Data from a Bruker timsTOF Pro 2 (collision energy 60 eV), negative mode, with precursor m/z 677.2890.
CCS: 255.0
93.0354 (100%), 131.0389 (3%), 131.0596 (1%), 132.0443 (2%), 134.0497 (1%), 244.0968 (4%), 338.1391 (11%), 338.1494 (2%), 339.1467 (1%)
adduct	[2M-H]-
formula	C20H21NO4
smiles	c1cccc(COc2ccccc2)c1C(=O)N1CCCC(C(=O)O)C1
